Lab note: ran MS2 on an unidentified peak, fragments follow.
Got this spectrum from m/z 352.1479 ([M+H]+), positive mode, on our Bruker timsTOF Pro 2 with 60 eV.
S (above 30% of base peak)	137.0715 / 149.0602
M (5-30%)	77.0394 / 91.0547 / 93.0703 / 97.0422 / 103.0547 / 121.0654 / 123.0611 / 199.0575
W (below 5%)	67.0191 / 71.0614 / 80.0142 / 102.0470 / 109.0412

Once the [M+H]+ adduct is accounted for, M = 352.1479 - 1.0073 = 351.1406 Da.
formula_candidates=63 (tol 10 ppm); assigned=C17H19F2N3O3; error=+3.3 ppm; rdbe=9
Top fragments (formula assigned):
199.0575 C10H9F2O2+, loss of C7H11N3O
149.0602 C9H9O2+, loss of C8H11F2N3O
137.0715 C7H9N2O+, loss of C10H11F2NO2
121.0654 C8H9O+, loss of C9H11F2N3O2
103.0547 C8H7+, loss of C9H13F2N3O3
93.0703 C7H9+, loss of C10H11F2N3O3
91.0547 C7H7+, loss of C10H13F2N3O3
Putative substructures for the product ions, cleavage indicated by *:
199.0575 *C(=O)c1cc(C)c(OC(F)F)c(C)c1
149.0602 *Oc1c(C)cc(C(*)=O)cc1C
137.0715 *Cc1cc2n(n1)CCCO2
121.0654 *Oc1c(C)cc(*)cc1C
Answer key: 4-(difluoromethoxy)-3,5-dimethyl-N-({5H,6H,7H-pyrazolo[3,2-b][1,3]oxazin-2-yl}methyl)benzamide (C17H19F2N3O3); SMILES Cc1cc(C(=O)NCc2cc3n(n2)CCCO3)cc(C)c1OC(F)F
Isomers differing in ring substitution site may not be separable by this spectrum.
